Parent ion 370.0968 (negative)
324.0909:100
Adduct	[M+HCOO]-
Formula	C18H16ClN3O
Fragments	324.0909 C18H15ClN3O-
Smiles	O=C(CC(c1ccccc1)n1cccc1)Nc1ccc(Cl)nc1
Name	EiM08-39230
Instrument	Orbitrap ID-X
Collision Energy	20% (normalized)
